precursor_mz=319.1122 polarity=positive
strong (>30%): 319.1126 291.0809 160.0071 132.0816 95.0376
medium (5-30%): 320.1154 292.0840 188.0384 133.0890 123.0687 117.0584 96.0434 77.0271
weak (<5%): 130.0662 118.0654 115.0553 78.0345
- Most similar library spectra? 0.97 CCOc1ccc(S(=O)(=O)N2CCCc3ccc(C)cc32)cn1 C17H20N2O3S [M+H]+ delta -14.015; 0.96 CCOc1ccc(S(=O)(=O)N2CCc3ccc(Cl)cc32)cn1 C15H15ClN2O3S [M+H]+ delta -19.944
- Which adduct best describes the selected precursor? [M+H]+
- State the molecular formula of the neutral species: C16H18N2O3S
- Which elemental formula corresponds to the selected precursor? C16H19N2O3S+
- Can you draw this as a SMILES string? CCOc1ccc(S(=O)(=O)N2CCCc3ccccc32)cn1
- MS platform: Bruker timsTOF Pro 2
- CE: stepped 20/40/60 eV
- CCS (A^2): 171.9
